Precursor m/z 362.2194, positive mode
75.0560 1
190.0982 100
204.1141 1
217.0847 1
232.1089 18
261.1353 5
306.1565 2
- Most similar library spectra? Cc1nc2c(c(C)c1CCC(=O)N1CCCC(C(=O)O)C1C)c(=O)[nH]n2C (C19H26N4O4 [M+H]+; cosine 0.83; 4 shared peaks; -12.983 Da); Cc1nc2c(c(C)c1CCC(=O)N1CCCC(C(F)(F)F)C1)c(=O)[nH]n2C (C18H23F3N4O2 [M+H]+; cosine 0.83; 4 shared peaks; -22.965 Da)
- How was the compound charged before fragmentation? [M+H]+
- Candidate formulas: C15H28FN5O4 (-1.1 ppm), C10H29ClFN9O2 (+1.2 ppm), C18H27N5O3 (+2.0 ppm); 25 CHNOPSFCl formulas within 10 ppm
- Formula: C18H27N5O3
- Double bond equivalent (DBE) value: 8
- Structure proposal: Cc1nc2c(c(C)c1CCC(=O)NCC(=O)NC(C)(C)C)c(=O)[nH]n2C
- Which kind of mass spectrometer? Bruker timsTOF Pro 2
- Energy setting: 40 eV
- CCS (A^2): 181.2
